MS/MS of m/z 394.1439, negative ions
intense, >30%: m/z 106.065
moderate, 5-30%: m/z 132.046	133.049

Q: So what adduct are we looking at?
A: [M-H]-
Q: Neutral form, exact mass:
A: 395.1513
Q: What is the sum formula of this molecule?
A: C21H22ClN5O
Q: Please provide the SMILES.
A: c1c(NC(=O)Cc2cnccc2C)ccc(Cl)c1-c1nnc2n1CCCCC2
Q: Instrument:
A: Bruker timsTOF Pro 2
Q: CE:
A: 40 eV
Q: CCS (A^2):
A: 222.9
